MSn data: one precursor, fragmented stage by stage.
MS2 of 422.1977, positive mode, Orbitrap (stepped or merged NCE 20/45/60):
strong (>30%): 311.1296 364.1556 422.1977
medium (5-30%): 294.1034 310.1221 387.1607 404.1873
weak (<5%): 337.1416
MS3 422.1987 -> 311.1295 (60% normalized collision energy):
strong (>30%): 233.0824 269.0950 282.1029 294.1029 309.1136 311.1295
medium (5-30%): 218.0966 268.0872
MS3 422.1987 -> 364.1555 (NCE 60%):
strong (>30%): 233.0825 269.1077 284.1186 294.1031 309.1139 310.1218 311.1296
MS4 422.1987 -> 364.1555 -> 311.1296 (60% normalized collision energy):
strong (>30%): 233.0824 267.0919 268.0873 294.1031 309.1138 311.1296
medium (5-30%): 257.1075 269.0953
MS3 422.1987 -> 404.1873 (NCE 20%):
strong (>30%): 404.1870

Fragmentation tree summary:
C26H24N5O+ -(C6H9NO)-> C20H15N4+
C26H24N5O+ -(C3H6O)-> C23H18N5+ -(C3H3N)-> C20H15N4+
C26H24N5O+ -(H2O)-> C26H22N5+
1. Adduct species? [M+H]+
2. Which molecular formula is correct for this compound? C26H23N5O
3. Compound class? Organoheterocyclic compounds > Quinolines and derivatives > Phenylquinolines
4. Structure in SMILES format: CC1(O)CC(c2nc(-c3ccc4ccc(-c5ccccc5)nc4c3)c3c(N)nccn23)C1
5. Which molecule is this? Linsitinib
